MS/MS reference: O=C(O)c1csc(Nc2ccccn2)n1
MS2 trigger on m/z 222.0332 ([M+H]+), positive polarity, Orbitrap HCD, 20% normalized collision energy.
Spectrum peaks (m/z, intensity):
MAJOR | 222.0329
MODERATE | 204.0223
MINOR | 105.0445; 176.0275
